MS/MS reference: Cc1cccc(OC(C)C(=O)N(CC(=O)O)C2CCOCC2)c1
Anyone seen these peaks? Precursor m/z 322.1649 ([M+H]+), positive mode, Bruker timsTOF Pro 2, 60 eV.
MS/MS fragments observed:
+++, over 30%: [91.0550 [C7H7+]]
++, 5 to 30%: [115.0555 [C9H7+],135.0812 [C9H11O+],107.0858 [C8H11+]]
+, up to 5%: [105.0709 [C8H9+],117.0700 [C9H9+]]
Ion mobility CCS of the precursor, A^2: 177.3
